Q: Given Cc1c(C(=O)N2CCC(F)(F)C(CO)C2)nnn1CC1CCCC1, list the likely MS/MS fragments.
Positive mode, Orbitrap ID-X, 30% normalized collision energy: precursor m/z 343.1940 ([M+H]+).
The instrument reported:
83.085 51
114.071 22
166.123 88
184.133 21
210.124 100
221.140 27
315.188 29
343.193 47
